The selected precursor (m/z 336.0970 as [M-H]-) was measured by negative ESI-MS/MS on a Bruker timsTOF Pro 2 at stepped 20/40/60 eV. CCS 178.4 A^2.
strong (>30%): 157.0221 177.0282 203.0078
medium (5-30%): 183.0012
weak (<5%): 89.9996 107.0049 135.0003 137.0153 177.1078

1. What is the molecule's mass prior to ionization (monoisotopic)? 337.1038
2. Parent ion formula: C16H13F3N3O2-
3. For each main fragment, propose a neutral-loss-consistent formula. 203.0078 C7H2F3N2O2-, 183.0012 C7HF2N2O2-, 177.0282 C6H4F3N2O-, 157.0221 C6H3F2N2O-
4. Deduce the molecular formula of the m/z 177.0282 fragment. C6H4F3N2O-
5. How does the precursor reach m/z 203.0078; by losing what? C9H11N
6. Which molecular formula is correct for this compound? C16H14F3N3O2
7. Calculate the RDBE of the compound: 10
8. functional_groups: urea; benzene ring; pyridine; trifluoromethyl
9. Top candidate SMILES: O=C(Nc1cc(C(F)(F)F)c[nH]c1=O)NC1CC1c1ccccc1
